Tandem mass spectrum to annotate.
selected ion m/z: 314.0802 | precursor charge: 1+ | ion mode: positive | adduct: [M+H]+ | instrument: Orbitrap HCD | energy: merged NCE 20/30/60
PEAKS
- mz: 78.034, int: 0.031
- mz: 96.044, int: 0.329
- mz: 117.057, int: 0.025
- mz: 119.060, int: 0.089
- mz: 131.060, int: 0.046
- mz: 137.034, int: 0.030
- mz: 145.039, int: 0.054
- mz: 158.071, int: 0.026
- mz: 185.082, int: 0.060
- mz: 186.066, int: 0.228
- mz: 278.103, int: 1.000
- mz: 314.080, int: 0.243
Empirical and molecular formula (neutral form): C15H12ClN5O
Assigned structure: Cc1c(C(=O)Nc2cccnc2Cl)cnn1-c1ccccn1
